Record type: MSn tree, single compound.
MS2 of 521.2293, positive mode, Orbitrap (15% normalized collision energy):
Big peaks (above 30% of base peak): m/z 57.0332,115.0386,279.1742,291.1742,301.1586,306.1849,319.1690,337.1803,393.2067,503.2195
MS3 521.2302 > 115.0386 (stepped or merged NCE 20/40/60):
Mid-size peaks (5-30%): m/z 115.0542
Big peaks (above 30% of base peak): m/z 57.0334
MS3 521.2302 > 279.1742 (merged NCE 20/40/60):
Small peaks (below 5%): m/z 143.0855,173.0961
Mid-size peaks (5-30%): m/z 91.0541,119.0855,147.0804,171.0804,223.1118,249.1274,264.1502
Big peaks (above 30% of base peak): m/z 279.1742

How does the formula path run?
C28H38ClO7+ -(C23H31ClO4)-> C5H7O3+
What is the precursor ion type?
[M+H]+
Candidate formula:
C28H37ClO7
Compound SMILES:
CCC(=O)OCC(=O)C1(OC(=O)CC)C(C)CC2C3CCC4=CC(=O)C=CC4(C)C3(Cl)C(O)CC21C
What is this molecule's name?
Beclomethasone dipropionate
